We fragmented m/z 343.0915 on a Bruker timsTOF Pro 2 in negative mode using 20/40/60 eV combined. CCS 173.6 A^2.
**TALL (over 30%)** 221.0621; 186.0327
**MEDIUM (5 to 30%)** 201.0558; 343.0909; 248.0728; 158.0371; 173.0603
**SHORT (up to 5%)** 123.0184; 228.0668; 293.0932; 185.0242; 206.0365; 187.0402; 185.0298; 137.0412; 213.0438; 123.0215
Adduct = [M-H]-
Formula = C15H15F3N2O4
Smiles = COc1cccc(CCC(=O)Nc2c(OC(F)F)noc2C)c1F
